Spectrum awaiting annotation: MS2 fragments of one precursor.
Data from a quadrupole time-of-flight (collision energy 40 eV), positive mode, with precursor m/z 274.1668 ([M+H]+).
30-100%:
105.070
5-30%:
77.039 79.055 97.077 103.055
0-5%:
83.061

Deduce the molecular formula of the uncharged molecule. C14H19N5O. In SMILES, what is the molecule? CC(c1ccccc1)N(C)Cc1cn(CC(N)=O)nn1.
